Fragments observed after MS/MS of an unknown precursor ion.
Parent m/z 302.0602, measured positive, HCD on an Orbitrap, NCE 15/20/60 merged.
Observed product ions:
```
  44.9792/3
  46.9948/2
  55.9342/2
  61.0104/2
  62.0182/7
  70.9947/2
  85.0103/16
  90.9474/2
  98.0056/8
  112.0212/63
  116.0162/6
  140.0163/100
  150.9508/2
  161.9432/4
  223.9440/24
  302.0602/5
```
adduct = [M+H]+
formula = C14H11N3O3S
rdbe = 11
smiles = c1nc(CCc2nc(-c3ccc4c(c3)OCO4)no2)cs1
